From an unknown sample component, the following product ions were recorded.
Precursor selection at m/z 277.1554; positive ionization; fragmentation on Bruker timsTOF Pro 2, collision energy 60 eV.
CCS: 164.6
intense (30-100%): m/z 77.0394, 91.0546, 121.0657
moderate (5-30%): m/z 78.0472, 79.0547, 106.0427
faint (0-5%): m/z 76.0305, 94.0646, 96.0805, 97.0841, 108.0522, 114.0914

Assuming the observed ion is [M+H]+, M is 277.1554 - 1.0073 = 276.1481 Da.
Searched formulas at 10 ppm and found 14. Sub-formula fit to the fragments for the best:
C8H20N8OS +0.2 ppm, 99%
C15H20N2O3 +2.6 ppm, 99%
C9H21N6O2P +6.4 ppm, 99%
C8H17FN8O2 +8.2 ppm, 99%
Tied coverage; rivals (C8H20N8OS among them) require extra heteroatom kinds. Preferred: C15H20N2O3, +2.6 ppm, RDBE 7.
Going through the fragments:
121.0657 C8H9O+, loss of C7H12N2O2
106.0427 C7H6O+, loss of C8H15N2O2
91.0546 C7H7+, loss of C8H14N2O3; benzyl/tropylium
78.0472 C6H6+, loss of C9H15N2O3
77.0394 C6H5+, loss of C9H16N2O3; phenyl
Everything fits COc1cccc(CNC(=O)NC2CC3CCC2O3)c1, a C15H20N2O3 molecule.
